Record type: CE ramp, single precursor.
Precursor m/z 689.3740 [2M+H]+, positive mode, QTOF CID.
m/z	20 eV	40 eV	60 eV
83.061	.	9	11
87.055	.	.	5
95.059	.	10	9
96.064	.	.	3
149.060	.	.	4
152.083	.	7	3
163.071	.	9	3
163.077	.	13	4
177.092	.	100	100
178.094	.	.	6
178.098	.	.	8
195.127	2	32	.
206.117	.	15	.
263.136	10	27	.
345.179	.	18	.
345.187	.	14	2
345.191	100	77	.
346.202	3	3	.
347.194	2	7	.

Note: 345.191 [C18H25N4O3+] is the top peak at low CE, replaced by 177.092 [C11H13O2+] once the energy is high.
fragments: 345.191 C18H25N4O3+, 206.117 C12H16NO2+, 177.092 C11H13O2+, 83.061 C4H7N2+
formula: C18H24N4O3
smiles: CC(NC(=O)N(C)Cc1cnn(C)c1)c1ccc2c(c1)OCCCO2
name: 1-[1-(3,4-dihydro-2H-1,5-benzodioxepin-7-yl)ethyl]-3-methyl-3-[(1-methyl-1H-pyrazol-4-yl)methyl]urea
